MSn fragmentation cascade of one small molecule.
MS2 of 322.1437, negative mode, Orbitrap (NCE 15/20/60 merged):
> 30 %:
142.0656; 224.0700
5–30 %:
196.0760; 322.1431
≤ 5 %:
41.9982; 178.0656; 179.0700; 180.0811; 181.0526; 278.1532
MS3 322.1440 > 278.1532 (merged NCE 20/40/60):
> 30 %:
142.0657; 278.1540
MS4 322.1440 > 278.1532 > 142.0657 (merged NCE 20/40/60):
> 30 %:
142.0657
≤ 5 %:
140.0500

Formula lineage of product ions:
C20H20NO3- -(CO2)-> C19H20NO- -(C9H12O)-> C10H8N-
- Which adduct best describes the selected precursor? [M-H]-
- Identify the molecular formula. C20H21NO3
- Connectivity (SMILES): C12(CCCCC1)OC(=O)CC2C(=O)Nc1cccc2ccccc12
- Name: N-(1-naphthyl)-2-oxo-1-oxaspiro[4.5]decane-4-carboxamide
